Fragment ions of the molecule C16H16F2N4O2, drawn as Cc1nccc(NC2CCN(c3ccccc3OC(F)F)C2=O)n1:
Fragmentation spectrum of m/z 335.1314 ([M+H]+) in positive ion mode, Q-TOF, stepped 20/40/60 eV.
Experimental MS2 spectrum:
{"peak_mz": [95.0606, 109.0764, 110.0724, 120.0479, 124.0562, 136.0875, 148.0875, 152.0513, 158.0610, 267.1242, 295.1193, 335.1320],
 "intensity": [8.8, 9.0, 6.9, 4.4, 5.0, 64.6, 14.0, 13.3, 5.7, 6.3, 5.1, 100.0],
 "ann": ["C5H7N2+", "", "", "", "C7H7FN+", "", "", "", "", "C15H15N4O+", "C16H15N4O2+", "C16H17F2N4O2+"]}
Collision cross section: 175.6
